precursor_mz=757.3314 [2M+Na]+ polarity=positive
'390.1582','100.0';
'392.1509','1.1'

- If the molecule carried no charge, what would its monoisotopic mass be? 367.1696
- Composition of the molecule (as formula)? C21H22FN3O2
- Instrument: Bruker timsTOF Pro 2
- Which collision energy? 40 eV
- CCS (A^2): 286.9
